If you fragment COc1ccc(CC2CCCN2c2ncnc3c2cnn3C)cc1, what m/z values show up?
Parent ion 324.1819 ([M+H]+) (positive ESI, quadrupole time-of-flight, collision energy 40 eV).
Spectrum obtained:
strong (>30%): 121.065 162.078 324.183
medium (5-30%): 91.055 133.051 147.081 148.077 150.078 160.089 174.079 188.093 202.110 203.117 216.125
weak (<5%): 134.073 149.071
